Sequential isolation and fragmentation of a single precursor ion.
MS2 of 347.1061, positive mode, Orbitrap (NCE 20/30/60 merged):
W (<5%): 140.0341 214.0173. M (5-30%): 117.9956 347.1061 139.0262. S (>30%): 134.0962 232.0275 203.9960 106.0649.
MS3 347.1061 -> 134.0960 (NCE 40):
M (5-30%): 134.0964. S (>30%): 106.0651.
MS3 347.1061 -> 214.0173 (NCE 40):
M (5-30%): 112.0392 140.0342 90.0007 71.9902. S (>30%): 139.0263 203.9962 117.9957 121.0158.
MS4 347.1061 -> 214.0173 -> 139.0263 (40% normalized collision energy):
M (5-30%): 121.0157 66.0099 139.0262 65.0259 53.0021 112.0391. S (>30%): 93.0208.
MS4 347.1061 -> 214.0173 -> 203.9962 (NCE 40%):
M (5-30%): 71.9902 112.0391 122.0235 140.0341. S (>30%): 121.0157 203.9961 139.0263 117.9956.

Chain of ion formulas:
C17H19N2O4S+ -(C8H7NO4S)-> C9H12N+
C17H19N2O4S+ -(C9H11N)-> C8H8NO4S+
What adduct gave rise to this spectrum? [M+H]+. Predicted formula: C17H18N2O4S. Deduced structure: CCS(=O)(=O)c1c[nH]c(=O)c(C(=O)N2CCCc3ccccc32)c1.
